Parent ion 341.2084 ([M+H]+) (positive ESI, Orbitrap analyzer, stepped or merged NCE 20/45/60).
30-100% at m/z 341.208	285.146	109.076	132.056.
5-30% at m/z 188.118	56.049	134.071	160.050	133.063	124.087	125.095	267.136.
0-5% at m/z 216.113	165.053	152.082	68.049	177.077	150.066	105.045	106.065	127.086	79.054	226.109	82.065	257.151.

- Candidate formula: C18H24N6O
- Connectivity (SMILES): CCC(C)n1ncc2c(C(=O)Nc3c(C)nn(C)c3C)cc(C)nc21
